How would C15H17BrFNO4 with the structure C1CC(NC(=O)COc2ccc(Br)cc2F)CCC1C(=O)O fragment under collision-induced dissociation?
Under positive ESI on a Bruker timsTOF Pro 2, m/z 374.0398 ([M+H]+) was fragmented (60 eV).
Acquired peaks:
77.040 51
79.055 247 C6H7+
79.058 56
81.070 977 C6H9+
94.020 153
95.028 70
96.037 999 C6H5F+
123.026 42 C7H4FO+
124.032 277 C7H5FO+
172.941 483 C6H3BrF+
174.958 196 C6H5BrF+
189.943 110
202.951 211 C7H5BrFO+
